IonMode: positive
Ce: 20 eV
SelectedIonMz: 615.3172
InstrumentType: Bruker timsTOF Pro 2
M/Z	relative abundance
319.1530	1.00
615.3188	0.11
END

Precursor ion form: [2M+Na]+. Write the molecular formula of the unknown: C17H20N4O. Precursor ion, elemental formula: C34H40N8NaO2+. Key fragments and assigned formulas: 319.1530 C17H20N4NaO+.
